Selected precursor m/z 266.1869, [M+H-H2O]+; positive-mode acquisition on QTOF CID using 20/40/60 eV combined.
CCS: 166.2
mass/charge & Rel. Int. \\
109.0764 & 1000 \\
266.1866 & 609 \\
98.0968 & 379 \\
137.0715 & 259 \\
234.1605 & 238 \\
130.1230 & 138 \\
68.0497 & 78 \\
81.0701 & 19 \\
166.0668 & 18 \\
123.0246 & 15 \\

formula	C14H25N3O3
groups	amide; tertiary amine; piperidine
name	N-methyl-1-({[(oxolan-3-yl)methyl]carbamoyl}methyl)piperidine-2-carboxamide
smiles	CNC(=O)C1CCCCN1CC(=O)NCC1CCOC1
